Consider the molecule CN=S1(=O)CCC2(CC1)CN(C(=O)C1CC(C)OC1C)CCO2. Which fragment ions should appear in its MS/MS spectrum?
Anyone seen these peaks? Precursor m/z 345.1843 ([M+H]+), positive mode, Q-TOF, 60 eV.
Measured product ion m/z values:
peaks = [(126.0915, 216, "C7H12NO+"), (112.0762, 353, "C6H10NO+"), (110.0602, 161, "C6H8NO+"), (108.0813, 166, "C7H10N+"), (98.0606, 171, "C5H8NO+"), (94.0656, 127, "C6H8N+"), (83.0496, 1000, "C5H7O+"), (79.0549, 158, "C6H7+")]
